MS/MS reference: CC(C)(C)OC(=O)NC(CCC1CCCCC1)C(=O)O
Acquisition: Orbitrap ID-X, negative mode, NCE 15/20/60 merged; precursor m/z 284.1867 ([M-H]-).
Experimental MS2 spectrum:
tall (>30%) | 210.1130 [C11H16NO3-]
medium (5-30%) | 41.9982 [CNO-]	136.1132 [C9H14N-]
short (<5%) | 167.1075 [C10H15O2-]
